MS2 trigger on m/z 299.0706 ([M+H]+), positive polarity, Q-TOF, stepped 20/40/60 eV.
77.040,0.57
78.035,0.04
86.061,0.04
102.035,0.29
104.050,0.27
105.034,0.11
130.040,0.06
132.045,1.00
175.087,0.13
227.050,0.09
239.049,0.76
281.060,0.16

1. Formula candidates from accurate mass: C8H10F4N6S (+3.2 ppm), C12H14N2O5S (+3.3 ppm), C10H8F6N4 (-6.7 ppm); 62 CHNOPSFCl formulas within 10 ppm
2. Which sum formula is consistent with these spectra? C12H14N2O5S
3. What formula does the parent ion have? C12H15N2O5S+
4. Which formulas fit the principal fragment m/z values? 239.049 C10H11N2O3S+; 132.045 C8H6NO+; 104.050 C7H6N+; 102.035 C7H4N+; 77.040 C6H5+
5. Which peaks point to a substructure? 77.040 = phenyl
6. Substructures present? carboxylic acid; sulfonamide; benzene ring
7. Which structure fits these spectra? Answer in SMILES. CN(CCC(=O)O)S(=O)(=O)Cc1noc2ccccc12
8. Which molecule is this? 3-[N-methyl(1,2-benzoxazol-3-yl)methanesulfonamido]propanoic acid
